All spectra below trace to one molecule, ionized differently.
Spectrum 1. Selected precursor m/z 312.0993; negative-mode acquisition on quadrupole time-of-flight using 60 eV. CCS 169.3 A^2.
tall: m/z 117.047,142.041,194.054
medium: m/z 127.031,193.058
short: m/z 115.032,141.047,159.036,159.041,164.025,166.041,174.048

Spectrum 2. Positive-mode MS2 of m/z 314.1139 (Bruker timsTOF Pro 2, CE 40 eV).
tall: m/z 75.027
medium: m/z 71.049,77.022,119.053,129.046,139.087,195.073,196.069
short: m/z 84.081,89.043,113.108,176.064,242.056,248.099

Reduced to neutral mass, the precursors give 313.1066 from 312.0993 as [M-H]-, 313.1066 from 314.1139 as [M+H]+.
FORMULA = C14H17F2N3OS
FRAGMENTS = from the [M-H]- precursor, 194.054 C9H6F2N3-, 193.058 C10H7F2N2-, 142.041 C8H4N3-
SMILES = CSC(CO)C(C)Nc1nc(C(F)F)nc2ccccc12
